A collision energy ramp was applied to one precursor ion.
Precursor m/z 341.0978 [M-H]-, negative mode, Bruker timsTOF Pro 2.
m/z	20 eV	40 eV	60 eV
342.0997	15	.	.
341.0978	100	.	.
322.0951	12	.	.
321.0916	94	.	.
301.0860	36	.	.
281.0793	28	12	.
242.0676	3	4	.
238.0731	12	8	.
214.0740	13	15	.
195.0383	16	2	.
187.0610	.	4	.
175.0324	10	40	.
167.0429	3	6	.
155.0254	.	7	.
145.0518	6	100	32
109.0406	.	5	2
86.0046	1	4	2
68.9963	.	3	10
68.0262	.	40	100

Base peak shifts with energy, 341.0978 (C13H12F3N6O2-) first, then 68.0262 (C2H2N3-) at the top of the ramp.
For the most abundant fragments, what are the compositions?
321.0916 C13H11F2N6O2-; 301.0860 C13H10FN6O2-; 281.0793 C13H9N6O2-; 195.0383 C6H6F3N2O2-; 175.0324 C6H5F2N2O2-; 145.0518 C7H5N4-; 68.0262 C2H2N3-
Proposed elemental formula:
C13H13F3N6O2
Deduced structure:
CC(NC(=O)c1ccnc(-n2cncn2)c1)C(=O)NCC(F)(F)F
